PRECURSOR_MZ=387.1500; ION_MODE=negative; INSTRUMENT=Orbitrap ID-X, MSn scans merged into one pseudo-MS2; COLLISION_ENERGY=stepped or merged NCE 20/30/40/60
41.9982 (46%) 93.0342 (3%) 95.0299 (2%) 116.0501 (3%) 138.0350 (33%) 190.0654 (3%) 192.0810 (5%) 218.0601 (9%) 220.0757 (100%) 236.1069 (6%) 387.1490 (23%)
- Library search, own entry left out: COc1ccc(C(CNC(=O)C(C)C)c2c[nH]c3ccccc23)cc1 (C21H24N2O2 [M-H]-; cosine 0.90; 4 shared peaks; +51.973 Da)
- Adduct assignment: [M-H]-
- What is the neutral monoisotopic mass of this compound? 388.1587
- What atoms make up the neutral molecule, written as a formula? C24H21FN2O2
- State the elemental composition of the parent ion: C24H20FN2O2-
- Molecular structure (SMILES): COc1ccc(C(CNC(=O)c2ccc(F)cc2)c2c[nH]c3ccccc23)cc1
- Common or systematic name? 4-fluoro-N-[2-(1H-indol-3-yl)-2-(4-methoxyphenyl)ethyl]benzamide
